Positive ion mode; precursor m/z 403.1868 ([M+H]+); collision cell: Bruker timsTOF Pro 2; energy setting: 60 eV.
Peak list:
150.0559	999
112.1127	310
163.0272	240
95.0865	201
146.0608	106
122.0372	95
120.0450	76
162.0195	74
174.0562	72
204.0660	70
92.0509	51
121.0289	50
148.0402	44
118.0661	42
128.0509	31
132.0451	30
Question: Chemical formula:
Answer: C21H26N2O6
Question: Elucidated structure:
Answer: COC(=O)C1(NC(=O)C2CC(=O)N(c3ccc4c(c3)OCO4)C2)CCC(C)CC1
